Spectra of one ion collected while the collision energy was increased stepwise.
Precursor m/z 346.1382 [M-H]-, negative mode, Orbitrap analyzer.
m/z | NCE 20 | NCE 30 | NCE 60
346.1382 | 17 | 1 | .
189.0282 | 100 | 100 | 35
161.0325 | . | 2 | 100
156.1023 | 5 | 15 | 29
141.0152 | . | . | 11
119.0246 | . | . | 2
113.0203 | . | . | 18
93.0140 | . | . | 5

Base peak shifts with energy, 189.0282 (C7H4F3N2O-) first, then 161.0325 (C6H4F3N2-) at the top of the ramp.
1. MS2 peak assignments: 189.0282 C7H4F3N2O-; 161.0325 C6H4F3N2-; 156.1023 C8H14NO2-
2. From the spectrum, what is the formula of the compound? C15H20F3N3O3
3. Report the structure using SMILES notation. Cn1nc(C(F)(F)F)cc1CC(=O)N1CCCC(CCC(=O)O)C1
